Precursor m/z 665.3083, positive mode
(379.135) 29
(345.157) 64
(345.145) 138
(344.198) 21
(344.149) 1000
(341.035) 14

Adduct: [2M+Na]+
Neutral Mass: 321.1590
Formula: C18H19N5O
Fragments: 344.149 C18H19N5NaO+
Instrument: Bruker timsTOF Pro 2
Collision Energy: 20 eV
Ccs: 267.7
